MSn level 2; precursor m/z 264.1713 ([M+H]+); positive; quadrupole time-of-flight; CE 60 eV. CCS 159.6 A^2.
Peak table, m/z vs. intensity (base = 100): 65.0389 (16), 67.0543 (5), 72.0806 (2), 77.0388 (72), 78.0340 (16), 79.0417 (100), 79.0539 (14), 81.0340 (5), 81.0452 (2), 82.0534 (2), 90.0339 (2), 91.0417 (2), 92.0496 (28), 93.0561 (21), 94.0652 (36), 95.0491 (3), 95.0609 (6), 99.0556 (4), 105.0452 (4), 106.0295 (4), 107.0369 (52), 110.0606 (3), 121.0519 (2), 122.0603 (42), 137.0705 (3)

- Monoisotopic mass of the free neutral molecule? 263.1634
- Precursor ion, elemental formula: C14H22N3O2+
- Main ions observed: 107.0369 C6H5NO+; 79.0417 C5H5N+; 77.0388 C6H5+
- formula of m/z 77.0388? C6H5+
- To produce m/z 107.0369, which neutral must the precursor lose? C8H17N2O
- Give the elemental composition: C14H21N3O2
- How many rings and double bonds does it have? 6
- What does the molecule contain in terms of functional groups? lactam, methoxy, secondary amine, pyridine
- What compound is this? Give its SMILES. COc1cccc(CNC2CCN(C(C)C)C2=O)n1
